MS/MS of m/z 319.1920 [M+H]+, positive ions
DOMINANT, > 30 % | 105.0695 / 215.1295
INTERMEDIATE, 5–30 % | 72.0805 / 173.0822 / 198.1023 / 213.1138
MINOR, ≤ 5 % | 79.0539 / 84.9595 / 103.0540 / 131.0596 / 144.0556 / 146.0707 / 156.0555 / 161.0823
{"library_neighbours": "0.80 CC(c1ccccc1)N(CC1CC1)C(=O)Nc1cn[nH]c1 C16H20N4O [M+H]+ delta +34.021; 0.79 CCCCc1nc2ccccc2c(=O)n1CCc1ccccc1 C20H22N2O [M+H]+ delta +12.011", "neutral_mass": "318.1844", "formula": "C20H22N4", "smiles": "CC(Nc1nc(N2CCCC2)nc2ccccc12)c1ccccc1", "name": "importazole", "instrument": "Orbitrap ID-X", "collision_energy": "60% (normalized)"}
